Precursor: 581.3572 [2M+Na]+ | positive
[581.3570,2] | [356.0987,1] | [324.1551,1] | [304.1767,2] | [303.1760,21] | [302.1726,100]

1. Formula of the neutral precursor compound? C16H25NO3
2. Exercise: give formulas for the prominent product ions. 302.1726 C16H25NNaO3+
3. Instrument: Bruker timsTOF Pro 2
4. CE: 20/40/60 eV combined
5. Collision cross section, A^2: 248.4
